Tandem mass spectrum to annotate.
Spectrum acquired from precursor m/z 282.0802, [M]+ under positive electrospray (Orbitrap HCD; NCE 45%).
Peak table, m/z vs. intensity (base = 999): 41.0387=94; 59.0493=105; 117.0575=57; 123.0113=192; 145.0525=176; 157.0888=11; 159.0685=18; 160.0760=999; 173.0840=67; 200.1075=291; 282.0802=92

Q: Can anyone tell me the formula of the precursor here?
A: C13H16NO4S+
Q: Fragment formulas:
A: 200.1075 C13H14NO+, 160.0760 C10H10NO+, 145.0525 C9H7NO+, 123.0113 C3H7O3S+, 41.0387 C3H5+
Q: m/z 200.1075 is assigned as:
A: C13H14NO+
Q: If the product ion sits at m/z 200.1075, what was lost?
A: H2O3S
Q: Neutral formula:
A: C13H16NO4S+
Q: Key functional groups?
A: methoxy; sulfonic acid; benzene ring; pyridine
Q: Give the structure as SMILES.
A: COc1ccc2c(ccc[n+]2CCCS(=O)(=O)O)c1
